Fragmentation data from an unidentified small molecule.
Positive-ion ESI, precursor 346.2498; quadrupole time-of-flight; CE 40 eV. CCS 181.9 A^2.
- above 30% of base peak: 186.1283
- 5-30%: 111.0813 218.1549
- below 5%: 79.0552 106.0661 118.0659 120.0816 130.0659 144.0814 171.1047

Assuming [M+H]+, subtracting the adduct gives 346.2498 - 1.0073 = 345.2425 Da for the neutral.
My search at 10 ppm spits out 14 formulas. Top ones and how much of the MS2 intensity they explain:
C20H31N3O2 +2.6 ppm, 100%
C10H29F2N9O2 +3.8 ppm, 73%
C15H29F2N7 -7.9 ppm, 77%
C25H31N -9.1 ppm, 81%
The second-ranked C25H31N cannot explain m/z 111.0813, whereas C20H31N3O2 assigns it as C7H11O+.
With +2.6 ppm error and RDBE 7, C20H31N3O2 fits the fragments better than the alternatives.
With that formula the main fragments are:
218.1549 C14H20NO+, loss of C6H12N2O
186.1283 C13H16N+, loss of C7H16N2O2
144.0814 C10H10N+, loss of C10H22N2O2
111.0813 C7H11O+, loss of C13H21N3O
Fragment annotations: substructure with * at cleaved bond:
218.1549 *Cc1ccccc1NC1CCC(OC)CC1
186.1283 *Cc1ccccc1NC1CCC(*)CC1
111.0813 *C1CCC(OC)CC1
Compound: C1C(C(N)=O)CCCN1Cc1ccccc1NC1CCC(OC)CC1; Formula: C20H31N3O2
